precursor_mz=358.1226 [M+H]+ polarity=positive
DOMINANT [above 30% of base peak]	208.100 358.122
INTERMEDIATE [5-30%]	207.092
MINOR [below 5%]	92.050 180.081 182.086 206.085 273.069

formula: C18H19N3O3S
fragments: 207.092 C14H11N2+
smiles: c1cc(C)cc2nc(-c3ccc(S(=O)(=O)N4CCOCC4)cc3)cn12
instrument: Bruker timsTOF Pro 2
collision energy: stepped 20/40/60 eV
ccs: 191.9
